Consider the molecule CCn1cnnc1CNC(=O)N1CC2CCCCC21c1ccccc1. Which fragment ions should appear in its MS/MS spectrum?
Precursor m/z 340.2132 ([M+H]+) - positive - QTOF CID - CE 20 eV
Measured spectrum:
- intense (30-100%): 127.0981 [C5H11N4+] / 153.0776 [C6H9N4O+]
- moderate (5-30%): 182.1040 [C7H12N5O+] / 188.1437 [C13H18N+] / 340.2131 [C19H26N5O+]
- faint (0-5%): 98.0715 [C4H8N3+] / 110.0717 [C5H8N3+] / 170.1038 [C6H12N5O+] / 171.1164 [C13H15+]
CCS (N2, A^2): 179.0
